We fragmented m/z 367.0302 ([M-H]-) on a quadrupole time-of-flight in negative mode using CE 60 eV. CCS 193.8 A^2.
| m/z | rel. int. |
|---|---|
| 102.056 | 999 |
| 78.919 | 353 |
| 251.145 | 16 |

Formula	C15H17BrN2O4
Fragments	102.056 C4H8NO2-, 78.919 Br-
Smiles	CC(C(=O)O)N(C)C(=O)C1CCN(c2cccc(Br)c2)C1=O
